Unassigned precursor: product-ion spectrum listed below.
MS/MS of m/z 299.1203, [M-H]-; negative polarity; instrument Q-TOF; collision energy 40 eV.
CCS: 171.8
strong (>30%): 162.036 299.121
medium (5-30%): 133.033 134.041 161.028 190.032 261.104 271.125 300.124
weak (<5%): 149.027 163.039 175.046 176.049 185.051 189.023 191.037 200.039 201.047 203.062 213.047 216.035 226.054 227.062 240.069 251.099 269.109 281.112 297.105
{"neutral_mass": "300.1274", "precursor_ion": "C17H16FN2O2-", "fragments": "261.104 C14H14FN2O2-; 190.032 C10H5FNO2-; 162.036 C9H5FNO-; 161.028 C9H4FNO-; 134.041 C8H5FN-", "formula": "C17H17FN2O2", "rdbe": "10", "groups": "amide, phenol, benzene ring, pyridine, pyrrolidine, aryl fluoride", "smiles": "O=C(c1cc2cc(F)ccc2nc1O)N1CC2CCCC2C1", "name": "3-[(3aR,6aS)-octahydrocyclopenta[c]pyrrole-2-carbonyl]-6-fluoroquinolin-2-ol"}
